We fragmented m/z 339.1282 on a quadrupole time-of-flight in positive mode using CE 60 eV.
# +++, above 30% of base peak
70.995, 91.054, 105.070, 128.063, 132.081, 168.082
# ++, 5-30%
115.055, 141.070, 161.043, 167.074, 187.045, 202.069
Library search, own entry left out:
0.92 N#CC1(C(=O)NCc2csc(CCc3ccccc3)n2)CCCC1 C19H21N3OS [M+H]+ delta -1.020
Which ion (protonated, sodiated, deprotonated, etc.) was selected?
[M+H]+
Formulas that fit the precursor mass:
C7H21ClF2N8OS (-1.9 ppm), C18H18N4OS (+2.3 ppm), C12H20F2N4O3S (-4.4 ppm), C15H24F2O2S2 (+6.9 ppm), C15H22N4OS2 (-7.6 ppm); 70 CHNOPSFCl formulas within 10 ppm
So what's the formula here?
C18H18N4OS
Note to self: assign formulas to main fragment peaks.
202.069 C12H12NS+, 187.045 C11H9NS+, 105.070 C8H9+, 91.054 C7H7+
Hallmark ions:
91.054 = benzyl/tropylium
Compound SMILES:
Cc1cnc(C(=O)NCc2csc(CCc3ccccc3)n2)cn1
